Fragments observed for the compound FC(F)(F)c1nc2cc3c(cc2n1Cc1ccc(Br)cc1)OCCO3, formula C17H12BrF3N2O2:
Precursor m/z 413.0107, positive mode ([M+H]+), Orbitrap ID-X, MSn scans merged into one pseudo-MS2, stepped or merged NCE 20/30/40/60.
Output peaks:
413.010 / 9 C17H13BrF3N2O2+; 168.965 / 100 C7H6Br+; 90.046 / 52 C7H6+; 89.038 / 49 C7H5+; 64.031 / 3;
63.023 / 9
